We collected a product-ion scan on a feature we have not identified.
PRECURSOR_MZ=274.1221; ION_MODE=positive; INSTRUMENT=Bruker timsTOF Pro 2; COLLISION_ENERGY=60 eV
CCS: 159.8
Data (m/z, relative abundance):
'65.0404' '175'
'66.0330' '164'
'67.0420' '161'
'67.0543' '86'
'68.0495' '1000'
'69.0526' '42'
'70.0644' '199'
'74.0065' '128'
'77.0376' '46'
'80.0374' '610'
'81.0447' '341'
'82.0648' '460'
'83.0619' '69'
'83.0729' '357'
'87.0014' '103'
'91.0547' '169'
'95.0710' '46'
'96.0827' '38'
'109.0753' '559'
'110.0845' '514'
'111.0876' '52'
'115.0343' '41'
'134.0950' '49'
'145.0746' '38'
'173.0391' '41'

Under [M+H]+, neutral M equals 274.1221 - 1.0073 = 273.1148 Da.
Within 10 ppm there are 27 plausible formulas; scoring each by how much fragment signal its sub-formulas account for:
C11H19N3O3S +0.4 ppm, 94%
C11H16FN3O4 +8.6 ppm, 91%
C9H16FN7S -8.7 ppm, 91%
C11H16FN3O4 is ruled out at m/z 74.0065, a fragment that C11H19N3O3S explains as C2H4NS+.
Looks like C11H19N3O3S is the answer: fragments fit, +0.4 ppm, RDBE 4.
Peak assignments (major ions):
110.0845 C6H10N2+, loss of C5H10NO3S
109.0753 C6H9N2+, loss of C5H11NO3S
83.0729 C5H9N+, loss of C6H11N2O3S
82.0648 C5H8N+, loss of C6H12N2O3S
81.0447 C4H5N2+, loss of C7H15NO3S
80.0374 C4H4N2+, loss of C7H16NO3S
68.0495 C4H6N+, loss of C7H14N2O3S
Cleaved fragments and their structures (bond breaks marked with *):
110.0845 *c1cn(CC)c(C)n1
109.0753 *c1cn(CC)c(C)n1
83.0729 *NC1CC(*)(C)C1
82.0648 *NC1CC(*)(C)C1
Thus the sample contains 1-ethyl-2-methyl-N-[(1r,3s)-3-hydroxy-3-methylcyclobutyl]-1H-imidazole-4-sulfonamide (C11H19N3O3S), drawn as CCn1cc(S(=O)(=O)NC2CC(C)(O)C2)nc1C.
